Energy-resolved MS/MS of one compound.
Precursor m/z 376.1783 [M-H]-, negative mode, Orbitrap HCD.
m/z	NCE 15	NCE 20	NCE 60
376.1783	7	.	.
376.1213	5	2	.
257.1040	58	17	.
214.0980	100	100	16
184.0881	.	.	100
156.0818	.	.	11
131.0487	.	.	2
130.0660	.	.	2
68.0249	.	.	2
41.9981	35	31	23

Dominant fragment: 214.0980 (C12H12N3O-) at low energy, 184.0881 (C11H10N3-) at high energy.
- Can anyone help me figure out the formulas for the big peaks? 257.1040 C13H13N4O2-, 214.0980 C12H12N3O-, 184.0881 C11H10N3-, 41.9981 CNO-
- Write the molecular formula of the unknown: C21H23N5O2
- Assigned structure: Cc1cnccc1CCNC(=O)Nc1cccc(-c2n[nH]c3c2COCC3)c1
